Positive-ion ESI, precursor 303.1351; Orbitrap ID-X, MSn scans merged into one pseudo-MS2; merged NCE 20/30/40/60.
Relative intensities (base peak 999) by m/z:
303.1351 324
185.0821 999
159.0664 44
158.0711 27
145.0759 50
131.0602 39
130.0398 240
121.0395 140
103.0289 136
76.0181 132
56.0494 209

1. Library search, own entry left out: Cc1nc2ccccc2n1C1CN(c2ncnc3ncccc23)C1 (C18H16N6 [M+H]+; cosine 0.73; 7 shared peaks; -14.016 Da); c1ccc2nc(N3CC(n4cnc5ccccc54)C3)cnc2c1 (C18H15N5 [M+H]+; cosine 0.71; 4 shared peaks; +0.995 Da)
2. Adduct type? [M+H]+
3. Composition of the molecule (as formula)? C17H14N6
4. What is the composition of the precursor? C17H15N6+
5. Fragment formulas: 185.0821 C10H9N4+; 130.0398 C7H4N3+; 56.0494 C3H6N+
6. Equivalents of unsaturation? 14
7. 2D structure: c1ccc2c(c1)ncn2C1CN(c2ncnc3cnccc23)C1
